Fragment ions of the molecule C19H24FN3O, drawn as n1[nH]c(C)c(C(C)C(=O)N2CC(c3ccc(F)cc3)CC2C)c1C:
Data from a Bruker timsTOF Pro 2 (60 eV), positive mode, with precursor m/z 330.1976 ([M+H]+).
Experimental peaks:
+++ > 30 %: 123.0925
++ 5–30 %: 109.0458	83.0732	82.0656
+ ≤ 5 %: 146.0480	135.0614	109.0763	108.0688	97.0764	95.0612	80.0502
Ion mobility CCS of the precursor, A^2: 189.7
